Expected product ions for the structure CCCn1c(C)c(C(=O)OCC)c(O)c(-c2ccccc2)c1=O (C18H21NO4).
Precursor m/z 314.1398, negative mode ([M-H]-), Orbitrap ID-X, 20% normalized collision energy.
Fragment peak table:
mass/charge,intensity,assignment
242.119,4.5,C15H16NO2-
270.151,12.5,C17H20NO2-
286.109,3.1,C16H16NO4-
314.141,100.0,C18H20NO4-
